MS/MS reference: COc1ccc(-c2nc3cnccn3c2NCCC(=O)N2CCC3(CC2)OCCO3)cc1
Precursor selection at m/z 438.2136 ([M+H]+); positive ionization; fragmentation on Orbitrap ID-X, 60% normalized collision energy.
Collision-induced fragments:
strong (> 30 %):
253.1086
medium (5–30 %):
83.0487	97.0392	106.0396	109.0644	142.0495	198.1124	214.0975	221.0823	238.0851
weak (≤ 5 %):
124.0501	148.0753	212.0819	226.0975	240.1008	267.0883
